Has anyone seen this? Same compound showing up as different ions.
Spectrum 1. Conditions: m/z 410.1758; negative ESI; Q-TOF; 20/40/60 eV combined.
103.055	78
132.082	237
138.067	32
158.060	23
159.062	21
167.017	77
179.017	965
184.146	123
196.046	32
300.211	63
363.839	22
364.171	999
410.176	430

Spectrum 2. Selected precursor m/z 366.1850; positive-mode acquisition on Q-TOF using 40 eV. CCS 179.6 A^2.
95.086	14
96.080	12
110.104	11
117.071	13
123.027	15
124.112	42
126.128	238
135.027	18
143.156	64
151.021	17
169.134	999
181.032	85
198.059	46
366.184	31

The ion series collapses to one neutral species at 365.1776 from 410.1758 as [M+HCOO]-; 365.1777 from 366.1850 as [M+H]+.
- Which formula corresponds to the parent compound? C18H27N3O3S
- Write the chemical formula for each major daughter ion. from the [M+H]+ precursor, 198.059 C9H12NO2S+; 181.032 C9H9O2S+; 169.134 C9H17N2O+; 143.156 C8H19N2+; 126.128 C8H16N+
- SMILES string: C1CCCN(C)CC1CNC(=O)NCC1CS(=O)(=O)c2ccccc21
- Identify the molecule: 3-[(1,1-dioxo-2,3-dihydro-1lambda6-benzothiophen-3-yl)methyl]-1-[(1-methylazepan-3-yl)methyl]urea
